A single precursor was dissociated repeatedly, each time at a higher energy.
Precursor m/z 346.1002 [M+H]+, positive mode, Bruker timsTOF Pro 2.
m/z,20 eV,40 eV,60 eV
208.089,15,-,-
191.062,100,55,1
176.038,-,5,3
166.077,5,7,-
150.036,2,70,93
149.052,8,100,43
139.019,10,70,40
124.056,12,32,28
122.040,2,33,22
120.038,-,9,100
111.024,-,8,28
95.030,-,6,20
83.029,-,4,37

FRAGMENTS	139.019 C7H4FO2+; 124.056 C7H7FN+; 122.040 C7H5FN+; 111.024 C6H4FO+; 83.029 C5H4F+
FORMULA	C17H13F2N3O3
SMILES	Cc1nc(C(NC(=O)c2cc(F)ccc2O)c2ccccc2F)no1
